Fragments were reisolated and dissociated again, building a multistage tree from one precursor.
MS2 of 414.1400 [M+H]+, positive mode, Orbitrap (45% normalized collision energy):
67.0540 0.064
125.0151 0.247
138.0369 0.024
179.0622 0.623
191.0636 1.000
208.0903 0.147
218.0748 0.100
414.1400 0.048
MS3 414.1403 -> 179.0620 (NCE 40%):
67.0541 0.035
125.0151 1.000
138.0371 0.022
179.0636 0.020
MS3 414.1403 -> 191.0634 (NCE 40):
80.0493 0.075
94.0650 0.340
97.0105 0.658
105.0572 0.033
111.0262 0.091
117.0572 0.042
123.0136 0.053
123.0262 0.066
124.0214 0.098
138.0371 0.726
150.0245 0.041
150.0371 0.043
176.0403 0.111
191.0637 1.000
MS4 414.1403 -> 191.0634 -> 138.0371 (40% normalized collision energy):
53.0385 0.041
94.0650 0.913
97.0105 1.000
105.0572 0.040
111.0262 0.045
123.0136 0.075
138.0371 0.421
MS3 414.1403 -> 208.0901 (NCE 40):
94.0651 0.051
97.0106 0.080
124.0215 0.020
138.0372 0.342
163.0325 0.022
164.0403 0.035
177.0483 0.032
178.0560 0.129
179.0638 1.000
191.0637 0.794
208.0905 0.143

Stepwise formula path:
C22H25ClN3OS+ -(C11H13N3OS)-> C11H12Cl+
C22H25ClN3OS+ -(C12H14ClNO)-> C10H11N2S+ -(C3H3N)-> C7H8NS+
C22H25ClN3OS+ -(C12H11ClO)-> C10H14N3S+
1. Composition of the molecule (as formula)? C22H24ClN3OS
2. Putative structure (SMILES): c1(C2(C(=O)NCCc3nc(-c4cccs4)cn3C)CCCC2)ccc(Cl)cc1
